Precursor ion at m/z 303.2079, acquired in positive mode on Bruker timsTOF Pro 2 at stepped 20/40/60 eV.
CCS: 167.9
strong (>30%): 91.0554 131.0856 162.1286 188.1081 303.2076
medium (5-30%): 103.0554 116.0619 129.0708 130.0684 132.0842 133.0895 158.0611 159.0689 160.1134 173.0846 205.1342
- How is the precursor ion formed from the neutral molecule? [M+H]+
- Monoisotopic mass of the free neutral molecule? 302.1994
- Give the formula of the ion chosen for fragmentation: C18H27N2O2+
- Top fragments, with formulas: 188.1081 C12H14NO+; 162.1286 C11H16N+; 131.0856 C10H11+
- m/z 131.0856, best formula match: C10H11+
- Which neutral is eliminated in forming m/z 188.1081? C6H13NO
- Molecular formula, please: C18H26N2O2
- Degree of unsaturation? 7
- Substructures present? urea; benzene ring
- Structural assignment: CN(CC1(c2ccccc2)CC1)C(=O)NC1CCCOCC1
